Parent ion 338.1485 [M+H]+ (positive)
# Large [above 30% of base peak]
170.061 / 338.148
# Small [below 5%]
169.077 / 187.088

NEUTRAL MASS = 337.1402
CANDIDATE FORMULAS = C17H18F3N3O (+3.0 ppm), C19H19N3O3 (-4.2 ppm), C14H25ClFN3OS (+6.3 ppm); 48 CHNOPSFCl formulas within 10 ppm
FORMULA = C17H18F3N3O
PRECURSOR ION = C17H19F3N3O+
FRAGMENTS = 170.061 C11H8NO+
SMILES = Cc1ccc2cccc(C(=O)N3CC(N)CCC3C(F)(F)F)c2n1
INSTRUMENT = Bruker timsTOF Pro 2
COLLISION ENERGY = 20 eV
CCS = 172.9
